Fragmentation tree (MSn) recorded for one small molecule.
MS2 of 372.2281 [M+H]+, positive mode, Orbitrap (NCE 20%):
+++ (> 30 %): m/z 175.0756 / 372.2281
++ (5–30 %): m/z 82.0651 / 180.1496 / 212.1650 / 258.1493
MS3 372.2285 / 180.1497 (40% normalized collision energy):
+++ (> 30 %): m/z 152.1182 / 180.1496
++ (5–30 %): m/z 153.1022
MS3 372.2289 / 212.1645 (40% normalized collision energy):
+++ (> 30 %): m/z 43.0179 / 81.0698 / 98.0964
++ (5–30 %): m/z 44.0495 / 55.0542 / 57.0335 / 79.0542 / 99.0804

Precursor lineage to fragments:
C21H30N3O3+, minus C11H12O3 gives C10H18N3+
formula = C21H29N3O3
smiles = CCN1CCN(C2CCN(C(=O)c3cccc(C4CCOC4)c3)CC2)C1=O
